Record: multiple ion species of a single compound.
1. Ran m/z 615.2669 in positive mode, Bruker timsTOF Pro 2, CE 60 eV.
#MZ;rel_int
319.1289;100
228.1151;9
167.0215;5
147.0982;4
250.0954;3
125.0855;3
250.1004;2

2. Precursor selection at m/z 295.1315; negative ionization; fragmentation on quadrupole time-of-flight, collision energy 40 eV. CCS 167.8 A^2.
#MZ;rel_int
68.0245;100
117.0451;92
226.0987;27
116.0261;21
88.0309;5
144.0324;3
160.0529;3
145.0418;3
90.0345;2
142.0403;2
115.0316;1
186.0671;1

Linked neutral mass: 296.1388 from 615.2669 as [2M+Na]+, 296.1388 from 295.1315 as [M-H]-
Question: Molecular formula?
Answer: C15H16N6O
Question: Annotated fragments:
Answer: from the [2M+Na]+ precursor, 319.1289 C15H16N6NaO+; 250.0954 C13H13N3NaO+; 228.1151 C13H14N3O+; 167.0215 C8H4N2NaO+
Question: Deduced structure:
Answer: O=C(c1n[nH]c2ccccc12)N1CCCC1Cn1ccnn1
